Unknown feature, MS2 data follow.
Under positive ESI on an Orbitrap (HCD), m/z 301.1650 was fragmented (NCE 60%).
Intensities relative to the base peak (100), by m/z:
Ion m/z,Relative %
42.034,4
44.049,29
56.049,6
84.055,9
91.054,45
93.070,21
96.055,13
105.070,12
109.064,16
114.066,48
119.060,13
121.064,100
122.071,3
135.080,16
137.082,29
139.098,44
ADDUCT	[M+H]+
NEUTRAL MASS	300.1586
PRECURSOR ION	C16H21N4O2+
FRAGMENTS	139.098 C6H11N4+; 121.064 C8H9O+; 91.054 C7H7+
DIAGNOSTIC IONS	91.054 = benzyl/tropylium
FORMULA	C16H20N4O2
RDBE	9
GROUPS	amide, methoxy, benzene ring
SMILES	c1(OC)ccccc1CCC(=O)N1CCn2c(C)nnc2C1
